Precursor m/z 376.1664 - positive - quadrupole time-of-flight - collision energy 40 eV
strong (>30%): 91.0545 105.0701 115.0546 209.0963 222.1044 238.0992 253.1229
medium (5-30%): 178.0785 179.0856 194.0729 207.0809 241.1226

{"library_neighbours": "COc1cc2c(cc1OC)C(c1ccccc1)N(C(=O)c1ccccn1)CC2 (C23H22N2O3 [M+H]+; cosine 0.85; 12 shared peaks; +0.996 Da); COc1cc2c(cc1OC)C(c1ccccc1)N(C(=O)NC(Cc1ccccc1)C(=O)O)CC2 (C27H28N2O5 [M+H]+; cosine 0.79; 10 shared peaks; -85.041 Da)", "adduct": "[M+H]+", "neutral_mass": "375.1583", "candidate_formulas": "C11H24ClF2N7O3 (-1.6 ppm), C22H21N3O3 (+2.2 ppm), C16H29ClF3NOS (-5.1 ppm), C11H21N9O6 (-6.3 ppm), C15H18FN9O2 (+6.3 ppm); 86 CHNOPSFCl formulas within 10 ppm", "formula": "C22H21N3O3", "rdbe": "14", "smiles": "COc1cc2c(cc1OC)C(c1ccccc1)N(C(=O)c1cnccn1)CC2"}
